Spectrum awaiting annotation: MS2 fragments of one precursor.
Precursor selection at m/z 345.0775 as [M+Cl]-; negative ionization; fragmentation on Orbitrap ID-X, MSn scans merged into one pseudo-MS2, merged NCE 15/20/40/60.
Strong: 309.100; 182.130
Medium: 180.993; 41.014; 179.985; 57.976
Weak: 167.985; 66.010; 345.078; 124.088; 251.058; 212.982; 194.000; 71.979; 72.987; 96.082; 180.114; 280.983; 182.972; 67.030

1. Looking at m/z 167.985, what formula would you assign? C3HF3N3S-
2. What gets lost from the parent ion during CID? ClH (hydrogen chloride) to 309.100
3. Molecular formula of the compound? C11H17F3N4OS
4. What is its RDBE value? 4
5. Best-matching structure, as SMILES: CC1(C)CN(CCNc2nc(C(F)(F)F)ns2)CCO1
